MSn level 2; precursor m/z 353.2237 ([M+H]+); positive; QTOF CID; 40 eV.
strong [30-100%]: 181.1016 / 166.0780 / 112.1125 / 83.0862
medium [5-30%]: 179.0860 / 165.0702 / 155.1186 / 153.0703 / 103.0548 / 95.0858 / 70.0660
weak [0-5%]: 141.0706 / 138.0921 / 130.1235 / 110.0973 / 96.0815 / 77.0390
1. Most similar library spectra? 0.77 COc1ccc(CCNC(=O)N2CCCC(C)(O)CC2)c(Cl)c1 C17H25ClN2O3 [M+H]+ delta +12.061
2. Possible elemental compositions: C19H29FN2O3 (+0.6 ppm), C22H28N2O2 (+3.8 ppm), C14H32N4O4S (+5.7 ppm), C16H33FN2O3S (-9.0 ppm); 29 CHNOPSFCl formulas within 10 ppm
3. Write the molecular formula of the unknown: C22H28N2O2
4. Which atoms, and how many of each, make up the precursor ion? C22H29N2O2+
5. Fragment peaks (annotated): 181.1016 C14H13+; 179.0860 C14H11+; 155.1186 C8H15N2O+; 112.1125 C7H14N+; 103.0548 C8H7+; 95.0858 C7H11+; 83.0862 C6H11+; 70.0660 C4H8N+
6. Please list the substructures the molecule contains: alcohol, urea, benzene ring
7. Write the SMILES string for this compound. CC1(O)CCCN(C(=O)NC(Cc2ccccc2)c2ccccc2)CC1
